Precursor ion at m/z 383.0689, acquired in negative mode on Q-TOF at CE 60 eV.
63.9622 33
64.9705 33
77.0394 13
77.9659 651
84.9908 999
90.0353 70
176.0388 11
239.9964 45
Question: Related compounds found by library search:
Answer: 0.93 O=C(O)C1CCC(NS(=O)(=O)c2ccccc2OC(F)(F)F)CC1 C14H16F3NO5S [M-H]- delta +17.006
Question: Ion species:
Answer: [M-H]-
Question: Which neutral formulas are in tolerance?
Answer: C16H18Cl2N4O3 (+1.5 ppm), C17H15F3N2O3S (+1.6 ppm), C11H16F3N6O2PS (+4.3 ppm), C17H10F2N6O3 (-5.4 ppm); 198 CHNOPSFCl formulas within 10 ppm
Question: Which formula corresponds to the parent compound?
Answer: C17H15F3N2O3S
Question: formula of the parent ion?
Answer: C17H14F3N2O3S-
Question: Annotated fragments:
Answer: 239.9964 C7H5F3NO3S-, 84.9908 CF3O-, 77.9659 NO2S-, 64.9705 HO2S-, 63.9622 O2S-
Question: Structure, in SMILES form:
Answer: O=S(=O)(NCCc1c[nH]c2ccccc12)c1ccccc1OC(F)(F)F
